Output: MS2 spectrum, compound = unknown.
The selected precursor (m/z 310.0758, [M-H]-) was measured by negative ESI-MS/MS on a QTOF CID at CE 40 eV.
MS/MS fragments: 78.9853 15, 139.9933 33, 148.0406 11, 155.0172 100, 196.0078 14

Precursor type [M-H]-; M(neutral) = 310.0758 + 1.0073 = 311.0831 Da.
Formula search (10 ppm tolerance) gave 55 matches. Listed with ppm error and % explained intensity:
C12H11F2N5O3 +0.3 ppm, 100%
C14H17NO5S +1.1 ppm, 100%
C9H12F3N5O4 -3.4 ppm, 100%
C14H17NO5S or C12H11F2N5O3? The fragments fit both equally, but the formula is C14H17NO5S (+1.1 ppm, RDBE 7).
Main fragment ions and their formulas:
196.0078 C8H6NO3S-, loss of C6H10O2
155.0172 C7H7O2S-, loss of C7H9NO3
139.9933 C6H4O2S-, loss of C8H12NO3
78.9853 CH3O2S-, loss of C13H13NO3
Pieces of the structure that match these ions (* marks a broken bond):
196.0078 *N(*)C(=O)c1ccc(S(C)(=O)=O)cc1
155.0172 *c1ccc(S(C)(=O)=O)cc1
139.9933 *c1ccc(S(*)(=O)=O)cc1
78.9853 *S(C)(=O)=O
Spectrum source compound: CC1(C(=O)O)CCN(C(=O)c2ccc(S(C)(=O)=O)cc2)C1, C14H17NO5S.
